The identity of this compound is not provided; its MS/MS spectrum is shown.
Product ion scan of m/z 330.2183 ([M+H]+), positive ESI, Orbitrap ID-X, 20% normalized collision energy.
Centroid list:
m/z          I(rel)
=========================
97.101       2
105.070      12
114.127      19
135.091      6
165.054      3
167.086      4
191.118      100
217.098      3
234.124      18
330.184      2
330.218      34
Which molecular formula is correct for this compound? C19H27N3O2. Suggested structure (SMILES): COCCn1cc(NC(=O)NC2CCCCC2C)c2ccccc21.
